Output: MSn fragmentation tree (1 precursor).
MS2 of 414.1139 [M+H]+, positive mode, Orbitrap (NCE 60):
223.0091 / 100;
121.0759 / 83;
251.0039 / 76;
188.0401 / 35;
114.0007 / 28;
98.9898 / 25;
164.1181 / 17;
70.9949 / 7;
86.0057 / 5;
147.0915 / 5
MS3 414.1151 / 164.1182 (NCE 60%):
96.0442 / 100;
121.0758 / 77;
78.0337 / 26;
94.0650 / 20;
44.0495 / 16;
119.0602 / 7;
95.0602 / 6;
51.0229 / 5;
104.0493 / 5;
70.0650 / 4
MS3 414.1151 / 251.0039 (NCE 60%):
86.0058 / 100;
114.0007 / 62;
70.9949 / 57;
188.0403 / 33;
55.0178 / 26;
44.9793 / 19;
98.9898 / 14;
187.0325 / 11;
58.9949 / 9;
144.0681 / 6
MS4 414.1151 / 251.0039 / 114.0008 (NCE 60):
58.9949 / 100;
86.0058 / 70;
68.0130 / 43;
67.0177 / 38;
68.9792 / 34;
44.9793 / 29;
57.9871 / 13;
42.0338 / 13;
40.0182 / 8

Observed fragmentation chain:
C20H21ClN5OS+, minus C11H7ClN2OS gives C9H14N3+
C20H21ClN5OS+, minus C9H13N3 gives C11H8ClN2OS+
FORMULA	C20H20ClN5OS
SMILES	O=C(Cc1csc(Nc2cccc(Cl)c2)n1)N1CCN(c2ccccn2)CC1
